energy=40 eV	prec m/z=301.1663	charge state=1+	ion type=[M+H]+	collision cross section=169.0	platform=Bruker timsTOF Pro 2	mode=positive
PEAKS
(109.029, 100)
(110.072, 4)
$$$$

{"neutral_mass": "300.1586", "formula": "C16H20N4O2", "fragments": "110.072 C5H8N3+, 109.029 C6H5O2+", "groups": "amide; piperidine; furan", "smiles": "Cc1ccc(NC2CCN(C(=O)c3ccoc3C)CC2)nn1"}
